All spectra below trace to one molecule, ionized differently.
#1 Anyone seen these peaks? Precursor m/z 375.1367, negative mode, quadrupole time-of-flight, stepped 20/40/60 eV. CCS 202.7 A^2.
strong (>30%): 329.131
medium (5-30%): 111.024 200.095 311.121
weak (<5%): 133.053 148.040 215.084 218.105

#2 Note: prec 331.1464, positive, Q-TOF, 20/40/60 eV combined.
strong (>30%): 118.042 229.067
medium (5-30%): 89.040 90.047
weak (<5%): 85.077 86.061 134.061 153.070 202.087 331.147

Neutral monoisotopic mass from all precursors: 330.1385 from 375.1367 as [M+HCOO]-, 330.1391 from 331.1464 as [M+H]+.
FORMULA: C18H19FN2O3
FRAGMENTS: from the [M+HCOO]- precursor, 329.131 C18H18FN2O3-; 311.121 C18H16FN2O2-
NAME: 4-({3-[(3-fluorophenoxy)methyl]phenyl}formamido)butanamide
SMILES: NC(=O)CCCNC(=O)c1cccc(COc2cccc(F)c2)c1
